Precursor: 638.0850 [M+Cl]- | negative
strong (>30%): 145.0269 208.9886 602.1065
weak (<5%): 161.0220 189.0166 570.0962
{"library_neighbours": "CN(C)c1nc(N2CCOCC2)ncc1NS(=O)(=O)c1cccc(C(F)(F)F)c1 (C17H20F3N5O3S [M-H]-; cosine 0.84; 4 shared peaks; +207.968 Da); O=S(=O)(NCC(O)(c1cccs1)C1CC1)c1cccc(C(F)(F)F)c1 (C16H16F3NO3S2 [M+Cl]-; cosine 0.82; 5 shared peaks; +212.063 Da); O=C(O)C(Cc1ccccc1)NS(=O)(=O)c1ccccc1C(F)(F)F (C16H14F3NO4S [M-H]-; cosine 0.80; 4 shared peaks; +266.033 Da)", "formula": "C27H23F6NO6S", "precursor_ion": "C27H23ClF6NO6S-", "fragments": "602.1065 C27H22F6NO6S-; 208.9886 C7H4F3O2S-; 161.0220 C7H4F3O-; 145.0269 C7H4F3-", "neutral_losses": "ClH (hydrogen chloride) to 602.1065", "smiles": "CC(C)(CC1CN(S(=O)(=O)c2cccc(C(F)(F)F)c2)c2cc(-c3cc(F)cc(OC(F)F)c3)ccc2O1)C(=O)O", "name": "Cintirorgon", "instrument": "Orbitrap ID-X", "collision_energy": "stepped or merged NCE 15/20/60"}
